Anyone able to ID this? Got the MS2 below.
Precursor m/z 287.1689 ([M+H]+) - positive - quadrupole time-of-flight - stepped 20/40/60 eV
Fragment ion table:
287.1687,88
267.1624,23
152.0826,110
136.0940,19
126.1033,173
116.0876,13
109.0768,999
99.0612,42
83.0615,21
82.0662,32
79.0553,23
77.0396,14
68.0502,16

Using [M+H]+, the arithmetic 287.1689 - 1.0073 gives 286.1616 Da for M.
For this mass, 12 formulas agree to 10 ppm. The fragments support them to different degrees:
C15H24ClFN2 +1.5 ppm, 80%
C13H20F2N4O +3.9 ppm, 100%
C13H23FN4S -3.9 ppm, 91%
C16H19FN4 +7.9 ppm, 91%
C12H22N4O4 -8.7 ppm, 95%
Unlike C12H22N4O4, C13H20F2N4O can explain m/z 99.0612, namely as C6H8F+.
The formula C13H20F2N4O best accounts for the observed fragments, at +3.9 ppm and RDBE 5.
Product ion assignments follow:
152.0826 C7H10N3O+, loss of C6H11F2N
126.1033 C6H12N3+, loss of C7H9F2NO
99.0612 C6H8F+, loss of C7H13FN4O
82.0662 C5H8N+, loss of C8H13F2N3O
The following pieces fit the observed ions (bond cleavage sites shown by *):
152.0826 *C(=O)NCCc1cnn(C)c1
126.1033 *NCCc1cnn(C)c1
Hit: 1-(4,4-difluorocyclohexyl)-3-[2-(1-methyl-1H-pyrazol-4-yl)ethyl]urea, C13H20F2N4O, FC1(F)CCC(NC(=O)NCCc2cnn(C)c2)CC1
